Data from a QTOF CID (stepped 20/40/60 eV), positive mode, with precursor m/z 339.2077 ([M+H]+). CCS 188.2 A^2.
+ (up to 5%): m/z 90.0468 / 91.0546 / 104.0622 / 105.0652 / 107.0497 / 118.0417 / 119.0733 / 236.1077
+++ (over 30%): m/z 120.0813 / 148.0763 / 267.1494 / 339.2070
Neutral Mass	338.1994
Diagnostic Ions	91.0546 = benzyl/tropylium
Formula	C21H26N2O2
Rdbe	10
Smiles	CNC(=O)c1ccc(CN2CC(c3ccccc3)OCC2(C)C)cc1
